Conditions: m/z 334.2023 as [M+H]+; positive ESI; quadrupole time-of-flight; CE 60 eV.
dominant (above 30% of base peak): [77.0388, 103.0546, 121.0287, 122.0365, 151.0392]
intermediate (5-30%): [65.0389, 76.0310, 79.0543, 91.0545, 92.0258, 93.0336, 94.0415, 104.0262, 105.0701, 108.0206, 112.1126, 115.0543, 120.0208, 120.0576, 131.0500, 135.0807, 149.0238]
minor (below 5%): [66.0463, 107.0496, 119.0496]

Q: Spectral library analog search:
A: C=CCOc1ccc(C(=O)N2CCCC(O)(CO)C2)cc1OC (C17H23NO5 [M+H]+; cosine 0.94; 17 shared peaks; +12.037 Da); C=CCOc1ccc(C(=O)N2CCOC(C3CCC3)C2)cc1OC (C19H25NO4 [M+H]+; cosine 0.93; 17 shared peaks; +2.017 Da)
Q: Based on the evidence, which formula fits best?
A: C19H27NO4
Q: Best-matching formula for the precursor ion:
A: C19H28NO4+
Q: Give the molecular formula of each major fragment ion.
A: 151.0392 C8H7O3+; 149.0238 C8H5O3+; 135.0807 C9H11O+; 122.0365 C7H6O2+; 121.0287 C7H5O2+; 103.0546 C8H7+; 91.0545 C7H7+; 77.0388 C6H5+
Q: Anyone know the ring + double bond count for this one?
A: 7
Q: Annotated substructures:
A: amide; methoxy; benzene ring
Q: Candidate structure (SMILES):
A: C=CCOc1ccc(C(=O)N2CCCC(COC)CC2)cc1OC
